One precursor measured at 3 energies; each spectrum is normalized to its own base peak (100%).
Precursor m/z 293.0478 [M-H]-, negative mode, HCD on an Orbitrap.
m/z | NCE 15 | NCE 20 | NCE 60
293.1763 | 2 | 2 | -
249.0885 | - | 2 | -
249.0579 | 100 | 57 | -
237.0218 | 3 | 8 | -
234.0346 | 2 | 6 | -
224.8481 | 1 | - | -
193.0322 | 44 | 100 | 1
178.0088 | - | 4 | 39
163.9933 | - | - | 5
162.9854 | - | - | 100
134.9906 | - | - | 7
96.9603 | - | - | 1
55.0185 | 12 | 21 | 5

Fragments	249.0579 C13H13O3S-; 193.0322 C10H9O2S-; 178.0088 C9H6O2S-; 55.0185 C3H3O-
Formula	C14H14O5S
Smiles	COc1cc2cc(C(=O)CCC(=O)O)sc2cc1OC
Name	MSA-2
